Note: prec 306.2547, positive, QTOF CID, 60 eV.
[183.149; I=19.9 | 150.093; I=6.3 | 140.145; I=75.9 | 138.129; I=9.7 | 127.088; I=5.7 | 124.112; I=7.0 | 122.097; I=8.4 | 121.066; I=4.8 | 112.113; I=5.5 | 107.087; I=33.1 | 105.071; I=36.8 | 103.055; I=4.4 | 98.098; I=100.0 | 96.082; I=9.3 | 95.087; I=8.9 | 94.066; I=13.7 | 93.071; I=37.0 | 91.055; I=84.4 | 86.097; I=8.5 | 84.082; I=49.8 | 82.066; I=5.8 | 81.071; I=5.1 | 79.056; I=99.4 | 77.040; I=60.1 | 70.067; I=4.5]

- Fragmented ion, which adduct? [M+H]+
- From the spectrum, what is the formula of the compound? C18H31N3O
- Parent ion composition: C18H32N3O+
- Calculate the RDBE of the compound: 5
- Top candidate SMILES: C1(NC(=O)N2CC3CC=CCC3C2)CCN(CCCC)CC1
- Identity: N-(1-butylpiperidin-4-yl)-2,3,3a,4,7,7a-hexahydro-1H-isoindole-2-carboxamide
